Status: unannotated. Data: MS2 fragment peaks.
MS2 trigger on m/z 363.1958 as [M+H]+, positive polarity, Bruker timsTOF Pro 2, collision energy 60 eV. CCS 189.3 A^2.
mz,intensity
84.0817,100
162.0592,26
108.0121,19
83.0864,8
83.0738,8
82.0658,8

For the [M+H]+ case the neutral comes to 363.1958 - 1.0073 = 362.1885 Da.
Elemental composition C16H30N2O5S (+2.7 ppm, RDBE 3), picked from 52 formulas within 10 ppm.
Assigned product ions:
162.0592 C6H12NO2S+, loss of C10H19NO3
108.0121 C2H6NO2S+, loss of C14H25NO3
84.0817 C5H10N+, loss of C11H21NO5S; tetrahydropyridinium (piperidine type)
83.0864 C6H11+, loss of C10H20N2O5S
83.0738 C5H9N+, loss of C11H22NO5S
82.0658 C5H8N+, loss of C11H23NO5S
Give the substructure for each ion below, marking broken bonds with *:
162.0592 *C1CCN(S(C)(=O)=O)CC1
84.0817 *C1CCN(*)CC1
83.0864 *C(*)(C)CC(C)C
83.0738 *C1CCN(*)CC1
Spectrum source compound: CC(C)CC(C)(CC(=O)O)C(=O)N(C)C1CCN(S(C)(=O)=O)CC1, C16H30N2O5S.
